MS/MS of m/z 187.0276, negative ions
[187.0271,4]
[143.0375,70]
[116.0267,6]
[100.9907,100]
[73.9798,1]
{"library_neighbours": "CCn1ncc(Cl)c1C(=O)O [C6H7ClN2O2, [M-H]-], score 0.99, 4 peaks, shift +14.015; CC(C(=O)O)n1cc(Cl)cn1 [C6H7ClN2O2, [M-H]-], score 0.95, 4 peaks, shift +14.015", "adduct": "[M-H]-", "formula": "C7H9ClN2O2", "smiles": "CC(C)n1ncc(Cl)c1C(=O)O", "instrument": "Orbitrap ID-X", "collision_energy": "NCE 15"}
